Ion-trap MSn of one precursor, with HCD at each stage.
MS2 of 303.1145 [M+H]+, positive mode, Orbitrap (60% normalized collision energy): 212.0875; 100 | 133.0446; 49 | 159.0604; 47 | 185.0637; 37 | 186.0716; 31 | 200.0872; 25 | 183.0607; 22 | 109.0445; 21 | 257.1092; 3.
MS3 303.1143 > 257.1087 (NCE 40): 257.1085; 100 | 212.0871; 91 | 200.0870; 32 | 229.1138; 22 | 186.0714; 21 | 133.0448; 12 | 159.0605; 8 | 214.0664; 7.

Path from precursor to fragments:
C16H16FN2O3+ -(CH2O2)-> C15H14FN2O+
1. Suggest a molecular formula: C16H15FN2O3
2. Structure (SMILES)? O=C(NCCCc1cccc(F)c1)c1ccnc(C(=O)O)c1
